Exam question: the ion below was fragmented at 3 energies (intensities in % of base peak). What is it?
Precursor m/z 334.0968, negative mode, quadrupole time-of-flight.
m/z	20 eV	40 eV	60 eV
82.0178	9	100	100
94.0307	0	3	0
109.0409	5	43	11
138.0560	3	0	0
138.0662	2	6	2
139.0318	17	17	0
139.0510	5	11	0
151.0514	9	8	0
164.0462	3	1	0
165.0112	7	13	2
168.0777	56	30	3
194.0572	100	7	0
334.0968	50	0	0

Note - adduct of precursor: [M-H]-
What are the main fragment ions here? 194.0572 C8H8N3O3-, 168.0777 C7H10N3O2-, 165.0112 C9H6ClO-, 139.0510 C6H7N2O2-, 139.0318 C8H8Cl-, 109.0409 C5H5N2O-
Chemical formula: C16H18ClN3O3
Inferred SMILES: Cc1cccc(CC(=O)NC2COCC2Oc2cn[nH]c2)c1Cl
